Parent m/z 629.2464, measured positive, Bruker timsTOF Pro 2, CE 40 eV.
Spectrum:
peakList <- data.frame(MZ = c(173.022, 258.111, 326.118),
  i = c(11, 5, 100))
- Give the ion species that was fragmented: [2M+Na]+
- Write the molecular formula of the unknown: C14H19F2NO4
